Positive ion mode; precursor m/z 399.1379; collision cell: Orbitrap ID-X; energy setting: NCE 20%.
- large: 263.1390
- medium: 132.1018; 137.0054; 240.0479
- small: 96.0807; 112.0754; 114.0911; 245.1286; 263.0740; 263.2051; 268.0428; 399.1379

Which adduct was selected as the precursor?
[M+H]+
Neutral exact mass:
398.1300
Determine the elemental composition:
C21H22N2O4S
m/z 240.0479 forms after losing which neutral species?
C7H13NO3
2D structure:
O=C(C(c1ccccc1)n1sc2ccccc2c1=O)N1CC(CO)C(CO)C1
